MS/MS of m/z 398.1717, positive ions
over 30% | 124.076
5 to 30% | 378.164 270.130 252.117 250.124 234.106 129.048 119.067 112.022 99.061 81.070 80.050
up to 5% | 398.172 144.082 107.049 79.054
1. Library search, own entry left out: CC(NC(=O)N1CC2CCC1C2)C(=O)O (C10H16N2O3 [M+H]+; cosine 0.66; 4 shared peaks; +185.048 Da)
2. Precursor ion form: [M+H]+
3. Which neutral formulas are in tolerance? C12H25F2N9S2 (+0.5 ppm), C19H25F2N3O2S (+2.2 ppm), C12H28N7O4PS (-4.2 ppm), C15H26F6NO2P (+9.8 ppm); 110 CHNOPSFCl formulas within 10 ppm
4. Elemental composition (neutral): C19H25F2N3O2S
5. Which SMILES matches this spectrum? Cc1csc(CNC(=O)C2CC3CCC2N3C(=O)C2CCC(F)(F)CC2)n1
6. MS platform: Bruker timsTOF Pro 2
7. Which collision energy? 40 eV
8. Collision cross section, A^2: 189.2
